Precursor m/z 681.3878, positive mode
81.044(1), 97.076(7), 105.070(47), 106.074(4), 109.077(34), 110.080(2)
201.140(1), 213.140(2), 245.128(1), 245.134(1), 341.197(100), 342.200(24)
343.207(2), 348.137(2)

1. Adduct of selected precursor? [2M+H]+
2. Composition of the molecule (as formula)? C19H24N4O2
3. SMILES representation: CCn1cc(CNC(=O)C2CC(=O)N(Cc3ccc(C)cc3)C2)cn1
4. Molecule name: N-[(1-ethyl-1H-pyrazol-4-yl)methyl]-1-[(4-methylphenyl)methyl]-5-oxopyrrolidine-3-carboxamide
5. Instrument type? Bruker timsTOF Pro 2
6. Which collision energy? 20/40/60 eV combined
7. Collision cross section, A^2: 247.8
